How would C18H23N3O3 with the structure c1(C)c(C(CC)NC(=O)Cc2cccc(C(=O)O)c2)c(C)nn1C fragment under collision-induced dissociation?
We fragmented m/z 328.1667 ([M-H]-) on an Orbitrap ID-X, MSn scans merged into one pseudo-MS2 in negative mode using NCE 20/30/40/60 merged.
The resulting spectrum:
- dominant [30-100%]: 91.0549 [C7H7-] 135.0448 [C8H7O2-] 328.1666 [C18H22N3O3-]
- intermediate [5-30%]: 41.9981 [CNO-]
